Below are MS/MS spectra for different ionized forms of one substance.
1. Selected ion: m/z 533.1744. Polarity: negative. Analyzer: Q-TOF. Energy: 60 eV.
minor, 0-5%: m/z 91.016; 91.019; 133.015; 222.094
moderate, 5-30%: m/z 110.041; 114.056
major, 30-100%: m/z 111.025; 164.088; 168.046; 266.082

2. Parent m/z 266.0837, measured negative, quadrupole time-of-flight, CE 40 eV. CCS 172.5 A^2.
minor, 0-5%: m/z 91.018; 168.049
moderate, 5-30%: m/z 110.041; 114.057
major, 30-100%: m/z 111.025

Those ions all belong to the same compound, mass 267.0908 from 533.1744 as [2M-H]-, 267.0910 from 266.0837 as [M-H]-.
Empirical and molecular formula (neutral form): C13H14FNO4. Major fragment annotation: from the [2M-H]- precursor, 222.094 C12H13FNO2-, 168.046 C8H7FNO2-, 164.088 C10H11FN-, 114.056 C5H8NO2-, 111.025 C6H4FO-. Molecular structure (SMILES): O=C(O)C1CCN(C(=O)COc2cccc(F)c2)C1.
